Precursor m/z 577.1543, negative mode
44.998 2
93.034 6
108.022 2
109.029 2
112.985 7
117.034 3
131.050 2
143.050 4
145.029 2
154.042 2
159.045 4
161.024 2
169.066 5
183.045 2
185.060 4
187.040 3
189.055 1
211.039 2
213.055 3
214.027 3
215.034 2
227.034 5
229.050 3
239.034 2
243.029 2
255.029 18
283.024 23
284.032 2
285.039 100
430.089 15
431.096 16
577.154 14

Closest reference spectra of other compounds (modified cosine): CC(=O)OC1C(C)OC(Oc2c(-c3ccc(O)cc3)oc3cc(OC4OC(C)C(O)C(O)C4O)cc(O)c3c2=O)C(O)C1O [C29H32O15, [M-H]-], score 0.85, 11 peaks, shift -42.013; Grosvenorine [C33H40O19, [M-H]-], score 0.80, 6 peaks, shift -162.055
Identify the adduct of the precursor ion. [M-H]-
Neutral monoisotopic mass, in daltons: 578.1636
Formulas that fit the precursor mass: C14H34ClF2N8O8PS (+0.2 ppm), C15H27F5N6O12 (+1.5 ppm), C27H30O14 (-3.4 ppm), C19H31ClF4N8O2S2 (-3.5 ppm); 395 CHNOPSFCl formulas within 5 ppm
Provide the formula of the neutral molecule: C27H30O14
What's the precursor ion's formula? C27H29O14-
Determine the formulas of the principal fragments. 431.096 C21H19O10-, 430.089 C21H18O10-, 285.039 C15H9O6-, 283.024 C15H7O6-, 255.029 C14H7O5-
What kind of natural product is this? Shikimates and Phenylpropanoids / Flavonoids / Flavonols
Structure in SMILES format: CC1OC(Oc2cc(O)c3c(=O)c(OC4OC(C)C(O)C(O)C4O)c(-c4ccc(O)cc4)oc3c2)C(O)C(O)C1O
Compound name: Kaempferitrin
Which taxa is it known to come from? Arabidopsis thaliana, Chenopodiastrum murale, Justicia spicigera, among others
Which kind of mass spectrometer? Orbitrap ID-X, MSn scans merged into one pseudo-MS2
Energy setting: stepped or merged NCE 20/30/40/60
